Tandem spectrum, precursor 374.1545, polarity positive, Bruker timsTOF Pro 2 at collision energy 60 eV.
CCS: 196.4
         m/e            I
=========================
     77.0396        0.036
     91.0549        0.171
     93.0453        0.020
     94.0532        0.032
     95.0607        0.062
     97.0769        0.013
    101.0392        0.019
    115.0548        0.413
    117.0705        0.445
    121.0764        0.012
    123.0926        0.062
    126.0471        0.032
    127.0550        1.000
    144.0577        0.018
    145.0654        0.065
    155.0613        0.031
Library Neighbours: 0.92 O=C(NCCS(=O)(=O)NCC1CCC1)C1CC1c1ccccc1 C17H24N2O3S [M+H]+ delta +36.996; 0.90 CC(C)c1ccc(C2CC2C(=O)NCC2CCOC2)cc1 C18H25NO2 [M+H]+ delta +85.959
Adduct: [M+H]+
Formula: C19H23N3O3S
Fragments: 145.0654 C10H9O+; 127.0550 C10H7+; 117.0705 C9H9+; 115.0548 C9H7+; 91.0549 C7H7+
Rdbe: 10
Groups: amide; sulfone; benzene ring; pyrazole
Smiles: CCn1cc(C2CS(=O)(=O)CCN2C(=O)C2CC2c2ccccc2)cn1
Name: 3-(1-ethyl-1H-pyrazol-4-yl)-4-(2-phenylcyclopropanecarbonyl)-1lambda6-thiomorpholine-1,1-dione
